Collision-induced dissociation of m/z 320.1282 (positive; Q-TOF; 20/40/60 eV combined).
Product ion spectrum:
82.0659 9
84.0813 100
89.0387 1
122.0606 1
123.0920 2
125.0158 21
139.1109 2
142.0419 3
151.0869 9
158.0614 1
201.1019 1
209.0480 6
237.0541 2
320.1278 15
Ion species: [M+H]+
What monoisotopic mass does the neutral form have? 319.1200
Any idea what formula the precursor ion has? C15H19ClN5O+
Any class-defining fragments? 125.0158 = chlorobenzyl, 84.0813 = tetrahydropyridinium (piperidine type)
State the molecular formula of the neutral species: C15H18ClN5O
SMILES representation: O=C(NCc1ccccc1Cl)c1cn(C2CCNCC2)nn1
